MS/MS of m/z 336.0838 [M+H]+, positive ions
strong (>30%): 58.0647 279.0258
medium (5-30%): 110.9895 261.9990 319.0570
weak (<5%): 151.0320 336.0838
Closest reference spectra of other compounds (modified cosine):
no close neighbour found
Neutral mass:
335.0762
Suggest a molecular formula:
C15H17N3O2S2
Precursor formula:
C15H18N3O2S2+
What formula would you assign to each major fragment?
279.0258 C12H11N2O2S2+, 261.9990 C12H8NO2S2+, 58.0647 C3H8N+
Which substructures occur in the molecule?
amide; tertiary amine; thiophene
Predicted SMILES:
CCN1CCc2c(sc(NC(=O)c3cccs3)c2C(N)=O)C1
MS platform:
Orbitrap ID-X
Energy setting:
20% (normalized)
